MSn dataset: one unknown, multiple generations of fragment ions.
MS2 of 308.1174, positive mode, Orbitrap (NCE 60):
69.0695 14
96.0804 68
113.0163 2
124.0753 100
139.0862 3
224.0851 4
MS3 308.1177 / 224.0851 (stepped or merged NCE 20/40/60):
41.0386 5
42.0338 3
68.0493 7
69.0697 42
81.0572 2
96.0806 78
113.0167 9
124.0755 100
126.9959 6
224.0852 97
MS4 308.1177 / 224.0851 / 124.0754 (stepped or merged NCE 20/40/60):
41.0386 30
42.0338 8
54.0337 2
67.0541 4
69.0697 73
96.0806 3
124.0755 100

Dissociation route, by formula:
C13H18N5O2S+, minus C3H4N2O gives C10H14N3OS+, minus C3H4N2S gives C7H10NO+
Adduct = [M+H]+
Formula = C13H17N5O2S
Smiles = Cc1noc(C2CCCCN2CC(=O)Nc2nccs2)n1
